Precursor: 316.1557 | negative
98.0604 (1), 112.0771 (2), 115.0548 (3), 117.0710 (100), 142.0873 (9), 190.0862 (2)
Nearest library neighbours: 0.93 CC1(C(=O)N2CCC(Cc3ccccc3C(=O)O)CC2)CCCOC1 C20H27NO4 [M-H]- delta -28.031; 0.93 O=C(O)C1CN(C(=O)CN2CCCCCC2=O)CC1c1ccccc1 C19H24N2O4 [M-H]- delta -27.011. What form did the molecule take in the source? [M-H]-. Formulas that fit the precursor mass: C18H23NO4 (+0.8 ppm), C11H20F5N5 (-2.9 ppm), C8H25Cl2N9 (+6.2 ppm), C18H24ClN3 (-9.1 ppm); 27 CHNOPSFCl formulas within 10 ppm. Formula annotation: C18H23NO4. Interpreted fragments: 142.0873 C7H12NO2-, 117.0710 C9H9-. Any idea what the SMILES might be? CC1CC(C(=O)N2CC(C(=O)O)C(c3ccccc3)C2)CCO1. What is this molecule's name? rac-(3R,4R)-1-(2-methyloxane-4-carbonyl)-4-phenylpyrrolidine-3-carboxylic acid. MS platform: Bruker timsTOF Pro 2. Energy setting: 40 eV. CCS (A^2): 182.9.
